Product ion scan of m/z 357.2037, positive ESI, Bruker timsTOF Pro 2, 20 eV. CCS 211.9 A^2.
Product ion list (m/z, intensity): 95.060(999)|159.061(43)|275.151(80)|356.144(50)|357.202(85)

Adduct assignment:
[M+H]+
Monoisotopic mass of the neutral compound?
356.1961
Possible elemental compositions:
C18H24N6O2 (+1.0 ppm), C17H29ClN4O2 (-4.2 ppm), C13H22F2N10 (-9.2 ppm); 49 CHNOPSFCl formulas within 10 ppm
Which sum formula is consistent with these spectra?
C18H24N6O2
Identify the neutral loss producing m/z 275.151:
C4H6N2
Does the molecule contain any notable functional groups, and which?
amide; tertiary amine; pyridine; pyrazole
Putative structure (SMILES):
C1CN(Cc2cnn(C)c2)CCCN1C(=O)c1ccc(C(=O)NC)nc1
